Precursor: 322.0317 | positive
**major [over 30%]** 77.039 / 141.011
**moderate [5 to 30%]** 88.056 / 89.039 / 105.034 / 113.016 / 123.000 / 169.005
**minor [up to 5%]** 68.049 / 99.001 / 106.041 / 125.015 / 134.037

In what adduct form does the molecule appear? [M+H]+. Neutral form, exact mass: 321.0238. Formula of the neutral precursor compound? C12H13ClFNO4S. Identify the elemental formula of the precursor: C12H14ClFNO4S+. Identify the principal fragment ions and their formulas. 141.011 C7H6ClO+, 88.056 C4H7FN+, 77.039 C6H5+. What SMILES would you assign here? Cc1c(Cl)cc(C(=O)O)cc1S(=O)(=O)N1CCC(F)C1. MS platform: Bruker timsTOF Pro 2. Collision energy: 60 eV. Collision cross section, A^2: 166.9.
